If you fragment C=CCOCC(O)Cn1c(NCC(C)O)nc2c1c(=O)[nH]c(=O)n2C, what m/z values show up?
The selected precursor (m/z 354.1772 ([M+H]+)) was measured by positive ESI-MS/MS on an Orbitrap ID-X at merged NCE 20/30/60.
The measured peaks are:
84.0439,9
107.0599,10
151.0972,8
179.0924,12 C8H11N4O+
194.0668,26 C7H8N5O2+
195.0746,11 C7H9N5O2+
220.0826,12 C9H10N5O2+
222.0983,14 C9H12N5O2+
239.1011,13
240.1088,9 C9H14N5O3+
268.1037,9 C10H14N5O4+
278.1247,11 C12H16N5O3+
296.1355,17 C12H18N5O4+
313.1382,40 C12H19N5O5+
336.1669,10 C15H22N5O4+
354.1771,100 C15H24N5O5+
